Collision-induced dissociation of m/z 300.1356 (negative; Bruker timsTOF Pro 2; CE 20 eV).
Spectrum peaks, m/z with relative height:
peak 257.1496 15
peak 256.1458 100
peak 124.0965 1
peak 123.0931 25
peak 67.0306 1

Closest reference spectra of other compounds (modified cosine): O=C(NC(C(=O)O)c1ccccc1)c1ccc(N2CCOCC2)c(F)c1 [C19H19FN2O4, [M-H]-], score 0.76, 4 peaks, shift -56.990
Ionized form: [M-H]-
Neutral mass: 301.1426
So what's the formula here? C16H19N3O3
Precursor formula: C16H18N3O3-
What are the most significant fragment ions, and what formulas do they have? 256.1458 C15H18N3O-, 123.0931 C7H11N2-
Translate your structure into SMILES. c1ccc(NC(=O)c2cnn(CC(C)C)c2)c(CC(=O)O)c1
